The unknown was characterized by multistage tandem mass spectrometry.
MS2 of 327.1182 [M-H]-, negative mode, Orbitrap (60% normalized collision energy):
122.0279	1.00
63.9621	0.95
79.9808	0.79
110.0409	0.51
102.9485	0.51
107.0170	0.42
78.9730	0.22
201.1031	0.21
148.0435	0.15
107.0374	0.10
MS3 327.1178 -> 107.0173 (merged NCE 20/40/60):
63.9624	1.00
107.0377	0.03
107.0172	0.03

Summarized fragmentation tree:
C15H20FN2O3S- -(C12H13FN2O)-> C3H7O2S-
- What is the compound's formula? C15H21FN2O3S
- Annotated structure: CCCS(=O)(=O)N1CCC(C(=O)Nc2ccccc2F)CC1
